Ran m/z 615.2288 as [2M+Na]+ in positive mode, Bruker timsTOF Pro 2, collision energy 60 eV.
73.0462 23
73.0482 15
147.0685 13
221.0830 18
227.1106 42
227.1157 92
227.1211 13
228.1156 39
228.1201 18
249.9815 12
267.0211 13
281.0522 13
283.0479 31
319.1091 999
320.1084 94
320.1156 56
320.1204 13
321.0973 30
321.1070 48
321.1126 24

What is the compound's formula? C14H20N2O3S. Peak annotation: 227.1157 C12H16N2NaO+. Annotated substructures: amide, aniline nitrogen, sulfonamide, benzene ring. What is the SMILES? CC(=O)N(C)C(C)c1cccc(N2CCCS2(=O)=O)c1.
